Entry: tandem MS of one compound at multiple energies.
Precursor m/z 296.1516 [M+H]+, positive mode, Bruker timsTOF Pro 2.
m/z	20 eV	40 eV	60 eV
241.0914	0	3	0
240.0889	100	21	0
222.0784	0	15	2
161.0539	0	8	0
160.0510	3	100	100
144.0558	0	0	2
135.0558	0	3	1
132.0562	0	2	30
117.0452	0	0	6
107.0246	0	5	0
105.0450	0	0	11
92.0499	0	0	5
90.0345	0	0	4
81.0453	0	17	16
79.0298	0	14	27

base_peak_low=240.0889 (C12H10N5O+); base_peak_high=160.0510 (C8H6N3O+)
Q: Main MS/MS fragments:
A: 240.0889 C12H10N5O+, 222.0784 C12H8N5+, 160.0510 C8H6N3O+, 132.0562 C7H6N3+, 81.0453 C4H5N2+, 79.0298 C4H3N2+
Q: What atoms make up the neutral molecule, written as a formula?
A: C16H17N5O
Q: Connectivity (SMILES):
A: CC(C)(C)n1c(NC(=O)c2cnccn2)nc2ccccc21
